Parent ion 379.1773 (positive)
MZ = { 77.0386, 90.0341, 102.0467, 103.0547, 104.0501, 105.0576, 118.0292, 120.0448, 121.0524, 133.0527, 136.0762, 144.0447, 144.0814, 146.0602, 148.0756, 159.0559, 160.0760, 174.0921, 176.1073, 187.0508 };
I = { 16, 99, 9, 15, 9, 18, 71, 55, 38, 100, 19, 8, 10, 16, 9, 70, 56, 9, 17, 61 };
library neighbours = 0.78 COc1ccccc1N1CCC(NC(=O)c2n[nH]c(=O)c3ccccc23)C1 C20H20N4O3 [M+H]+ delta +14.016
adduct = [M+H]+
formula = C21H22N4O3
fragments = 187.0508 C10H7N2O2+, 160.0760 C10H10NO+, 159.0559 C9H7N2O+, 118.0292 C7H4NO+, 90.0341 C6H4N+
diagnostic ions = 77.0386 = phenyl
name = N-[1-(2-methoxyphenyl)pyrrolidin-3-yl]-3-(5-methyl-1,3,4-oxadiazol-2-yl)benzamide
smiles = COc1ccccc1N1CCC(NC(=O)c2cccc(-c3nnc(C)o3)c2)C1
instrument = Bruker timsTOF Pro 2
collision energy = 60 eV
ccs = 199.1
